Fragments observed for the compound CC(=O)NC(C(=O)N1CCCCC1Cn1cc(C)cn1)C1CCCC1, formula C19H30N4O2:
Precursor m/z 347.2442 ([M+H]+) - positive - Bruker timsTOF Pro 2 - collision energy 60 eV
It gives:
# > 30 %
98.0970, 126.0922
# 5–30 %
81.0701, 70.0655
# ≤ 5 %
79.0544
